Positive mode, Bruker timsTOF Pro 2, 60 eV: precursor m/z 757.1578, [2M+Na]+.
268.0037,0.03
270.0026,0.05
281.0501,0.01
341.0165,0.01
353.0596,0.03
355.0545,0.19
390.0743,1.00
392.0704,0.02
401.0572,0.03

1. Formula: C15H17N3O6S
2. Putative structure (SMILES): Cc1nnc(C2CN(S(=O)(=O)c3cccc4c3OCCO4)CCO2)o1
